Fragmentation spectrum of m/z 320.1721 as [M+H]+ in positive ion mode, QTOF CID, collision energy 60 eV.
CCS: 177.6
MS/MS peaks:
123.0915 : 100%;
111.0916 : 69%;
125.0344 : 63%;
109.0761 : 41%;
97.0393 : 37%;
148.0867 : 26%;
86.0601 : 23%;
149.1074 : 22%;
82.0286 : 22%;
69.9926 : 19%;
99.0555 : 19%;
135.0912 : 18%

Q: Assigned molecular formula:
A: C15H21N5O3
Q: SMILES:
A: Cc1cc(NC(=O)NC2CCOC2c2c(C)nn(C)c2C)no1
